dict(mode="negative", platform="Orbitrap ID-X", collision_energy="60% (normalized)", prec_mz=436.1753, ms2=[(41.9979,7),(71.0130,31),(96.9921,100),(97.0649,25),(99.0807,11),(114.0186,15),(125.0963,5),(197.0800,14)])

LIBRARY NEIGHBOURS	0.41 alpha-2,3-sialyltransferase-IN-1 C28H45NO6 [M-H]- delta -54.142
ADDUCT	[M-H]-
NEUTRAL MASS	437.1838
FORMULA	C25H27NO6
FRAGMENTS	97.0649 C6H9O-; 96.9921 C4HO3-; 71.0130 C3H3O2-
SMILES	O=C(CC(NC(=O)OCC1c2ccccc2-c2ccccc21)C(=O)O)OC1CCCCC1
NAME	Fmoc-Asp(OcHex)-OH
